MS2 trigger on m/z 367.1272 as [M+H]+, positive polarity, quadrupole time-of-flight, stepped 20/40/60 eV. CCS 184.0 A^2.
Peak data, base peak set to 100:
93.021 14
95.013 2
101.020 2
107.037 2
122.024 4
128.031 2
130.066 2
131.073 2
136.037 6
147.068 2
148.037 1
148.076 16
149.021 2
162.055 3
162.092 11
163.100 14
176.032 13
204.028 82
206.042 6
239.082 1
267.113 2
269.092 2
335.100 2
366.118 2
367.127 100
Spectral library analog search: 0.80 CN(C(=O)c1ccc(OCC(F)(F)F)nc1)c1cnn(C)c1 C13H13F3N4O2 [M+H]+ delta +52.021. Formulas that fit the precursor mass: C18H17F3N2O3 (+2.2 ppm), C11H25F2N2O5PS (+2.6 ppm), C8H15F5N8O3 (+3.3 ppm), C22H20FO2P (+3.9 ppm), C15H21F3N2O3S (-7.0 ppm); 118 CHNOPSFCl formulas within 10 ppm. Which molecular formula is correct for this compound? C18H17F3N2O3. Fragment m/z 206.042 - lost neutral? C10H11NO. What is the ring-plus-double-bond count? 10. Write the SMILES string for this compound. COc1ccc2c(c1)CCCN2C(=O)c1ccc(OCC(F)(F)F)nc1.
